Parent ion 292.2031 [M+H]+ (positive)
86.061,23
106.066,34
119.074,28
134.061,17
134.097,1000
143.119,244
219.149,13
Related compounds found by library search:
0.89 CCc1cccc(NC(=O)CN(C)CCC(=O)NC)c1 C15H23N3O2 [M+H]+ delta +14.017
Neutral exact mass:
291.1947
Give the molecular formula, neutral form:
C16H25N3O2
Formula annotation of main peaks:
143.119 C7H15N2O+, 134.097 C9H12N+, 106.066 C7H8N+
Groups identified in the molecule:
amide, tertiary amine, benzene ring
Inferred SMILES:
CCNC(=O)CN(CC)CC(=O)Nc1cccc(CC)c1
Instrument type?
Bruker timsTOF Pro 2
Which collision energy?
40 eV
